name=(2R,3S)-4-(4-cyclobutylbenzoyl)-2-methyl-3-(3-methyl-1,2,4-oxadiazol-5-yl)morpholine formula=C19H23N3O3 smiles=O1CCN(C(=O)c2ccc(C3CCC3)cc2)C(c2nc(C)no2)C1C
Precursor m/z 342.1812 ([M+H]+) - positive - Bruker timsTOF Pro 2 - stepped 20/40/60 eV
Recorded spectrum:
      mass  Abund (%)
=====================
    77.039          6
   103.055         25
   131.050         85
   159.081        100
Collision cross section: 185.7
